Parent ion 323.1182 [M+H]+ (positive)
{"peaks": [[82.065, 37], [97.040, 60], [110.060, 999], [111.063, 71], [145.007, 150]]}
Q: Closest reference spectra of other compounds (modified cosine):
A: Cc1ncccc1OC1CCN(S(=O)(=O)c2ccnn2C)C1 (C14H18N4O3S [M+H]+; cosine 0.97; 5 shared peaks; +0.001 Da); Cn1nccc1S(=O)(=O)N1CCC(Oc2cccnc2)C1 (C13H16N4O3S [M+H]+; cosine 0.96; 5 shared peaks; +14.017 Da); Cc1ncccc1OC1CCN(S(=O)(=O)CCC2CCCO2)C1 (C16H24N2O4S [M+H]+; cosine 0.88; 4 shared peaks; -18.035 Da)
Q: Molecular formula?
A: C14H18N4O3S
Q: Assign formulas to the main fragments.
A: 145.007 C4H5N2O2S+, 110.060 C6H8NO+, 82.065 C5H8N+
Q: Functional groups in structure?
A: sulfonamide; pyridine; pyrrolidine; pyrazole
Q: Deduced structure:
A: Cc1ccc(OC2CCN(S(=O)(=O)c3ccnn3C)C2)cn1
Q: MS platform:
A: Bruker timsTOF Pro 2
Q: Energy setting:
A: 40 eV
Q: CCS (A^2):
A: 170.9
